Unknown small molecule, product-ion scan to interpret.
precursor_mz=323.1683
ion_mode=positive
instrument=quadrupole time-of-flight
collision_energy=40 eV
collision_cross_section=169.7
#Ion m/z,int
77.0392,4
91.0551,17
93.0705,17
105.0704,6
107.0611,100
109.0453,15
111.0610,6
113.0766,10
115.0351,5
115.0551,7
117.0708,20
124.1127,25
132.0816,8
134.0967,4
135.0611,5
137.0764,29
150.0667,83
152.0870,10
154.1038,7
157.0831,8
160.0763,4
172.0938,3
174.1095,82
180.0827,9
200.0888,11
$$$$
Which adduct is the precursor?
[M+H]+
Assigned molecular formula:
C16H20F2N4O
Groups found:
urea, piperidine, pyrrolidine
Tentative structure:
O=C(NCCc1cnccn1)N1C2CCC1CC1(C2)CC1(F)F
